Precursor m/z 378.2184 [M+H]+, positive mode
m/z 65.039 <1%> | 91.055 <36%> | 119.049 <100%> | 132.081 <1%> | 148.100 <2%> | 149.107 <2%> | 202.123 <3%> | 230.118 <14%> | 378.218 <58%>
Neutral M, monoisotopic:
377.2103
Which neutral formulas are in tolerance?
C23H27N3O2 (+2.1 ppm), C21H32NO3P (-2.3 ppm), C22H32ClNO2 (-2.7 ppm), C12H29F2N5O6 (+6.7 ppm), C16H32FN5S2 (+7.4 ppm); 44 CHNOPSFCl formulas within 10 ppm
Give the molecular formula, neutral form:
C23H27N3O2
What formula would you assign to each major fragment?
230.118 C14H16NO2+, 119.049 C8H7O+, 91.055 C7H7+
Ring/double-bond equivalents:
12
What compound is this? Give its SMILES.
Cc1ccc(C(=O)N2CCCC(C(=O)N3CCCC3c3ccncc3)C2)cc1
Assigned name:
4-{1-[1-(4-methylbenzoyl)piperidine-3-carbonyl]pyrrolidin-2-yl}pyridine
Which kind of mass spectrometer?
Bruker timsTOF Pro 2
Energy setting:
20/40/60 eV combined
CCS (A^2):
196.0
